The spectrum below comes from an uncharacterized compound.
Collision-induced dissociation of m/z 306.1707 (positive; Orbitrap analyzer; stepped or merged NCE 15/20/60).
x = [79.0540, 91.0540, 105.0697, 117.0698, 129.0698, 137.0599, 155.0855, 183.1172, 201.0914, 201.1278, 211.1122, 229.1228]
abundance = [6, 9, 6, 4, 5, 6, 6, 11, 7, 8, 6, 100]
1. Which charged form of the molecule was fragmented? [M+NH4]+
2. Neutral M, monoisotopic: 288.1362
3. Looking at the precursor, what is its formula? C17H24NO4+
4. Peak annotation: 229.1228 C15H17O2+; 201.1278 C14H17O+; 201.0914 C13H13O2+; 183.1172 C14H15+; 91.0540 C7H7+
5. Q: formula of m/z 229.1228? C15H17O2+
6. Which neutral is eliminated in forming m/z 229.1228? C2H7NO2
7. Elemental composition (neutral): C17H20O4
8. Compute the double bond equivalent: 8
9. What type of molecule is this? Prenol lipids / Terpene lactones
10. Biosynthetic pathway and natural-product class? Terpenoids > Sesquiterpenoids
11. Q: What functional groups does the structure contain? ester; lactone
12. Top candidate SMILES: C=C1C(=O)OC2C1CCC(=C)C1CC(OC(C)=O)C(=C)C12
13. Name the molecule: Zaluzanin D
